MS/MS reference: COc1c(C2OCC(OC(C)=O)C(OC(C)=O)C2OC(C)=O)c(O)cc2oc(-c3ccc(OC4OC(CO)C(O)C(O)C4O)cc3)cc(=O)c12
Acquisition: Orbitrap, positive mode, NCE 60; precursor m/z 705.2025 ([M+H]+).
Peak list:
Masse 81.033 Int. 9 [C5H5O+]
Masse 97.028 Int. 32 [C5H5O2+]
Masse 145.029 Int. 9 [C9H5O2+]
Masse 217.050 Int. 7 [C12H9O4+]
Masse 267.065 Int. 25 [C16H11O4+]
Masse 285.076 Int. 17 [C16H13O5+]
Masse 297.076 Int. 100 [C17H13O5+]
Masse 304.074 Int. 15 [C19H12O4+]
Masse 307.097 Int. 7 [C19H15O4+]
Masse 309.076 Int. 7 [C18H13O5+]
Masse 311.092 Int. 8 [C18H15O5+]
Masse 319.097 Int. 30
Masse 320.069 Int. 20 [C19H12O5+]
Masse 321.076 Int. 7 [C19H13O5+]
Masse 323.092 Int. 23 [C19H15O5+]
Masse 325.107 Int. 8 [C19H17O5+]
Masse 327.087 Int. 9 [C18H15O6+]
Masse 335.092 Int. 60 [C20H15O5+]
Masse 351.087 Int. 15 [C20H15O6+]
Masse 363.087 Int. 60 [C21H15O6+]
